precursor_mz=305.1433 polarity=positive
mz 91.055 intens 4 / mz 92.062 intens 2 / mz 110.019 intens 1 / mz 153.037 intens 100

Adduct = [M+H]+
Neutral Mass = 304.1358
Candidate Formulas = C15H20N4OS (+0.8 ppm), C13H25N2O2PS (-4.6 ppm), C11H22F2O7 (+8.8 ppm); 31 CHNOPSFCl formulas within 10 ppm
Formula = C15H20N4OS
Fragments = 153.037 C8H9OS+
Smiles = CCc1cc(C(=O)N2CCCC(n3cncn3)C2)sc1C
Instrument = Bruker timsTOF Pro 2
Collision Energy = 40 eV
Ccs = 172.7
